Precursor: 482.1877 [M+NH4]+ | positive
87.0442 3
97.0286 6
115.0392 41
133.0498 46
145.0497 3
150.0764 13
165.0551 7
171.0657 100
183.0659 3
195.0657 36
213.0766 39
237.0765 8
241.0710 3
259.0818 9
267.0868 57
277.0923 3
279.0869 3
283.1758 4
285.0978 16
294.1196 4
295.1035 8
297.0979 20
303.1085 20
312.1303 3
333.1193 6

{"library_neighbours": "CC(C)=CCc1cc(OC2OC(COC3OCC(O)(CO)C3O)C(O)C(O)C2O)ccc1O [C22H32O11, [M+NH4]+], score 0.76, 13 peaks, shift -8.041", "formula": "C19H28O13", "fragments": "303.1085 C13H19O8+, 297.0979 C14H17O7+, 267.0868 C13H15O6+, 213.0766 C10H13O5+, 195.0657 C10H11O4+, 171.0657 C8H11O4+, 133.0498 C5H9O4+, 115.0392 C5H7O3+", "class": "Organooxygen compounds / Carbohydrates and carbohydrate conjugates", "smiles": "COc1cc(OC2OC(COC3OCC(O)(CO)C3O)C(O)C(O)C2O)cc(OC)c1O", "instrument": "Orbitrap ID-X", "collision_energy": "NCE 15%"}
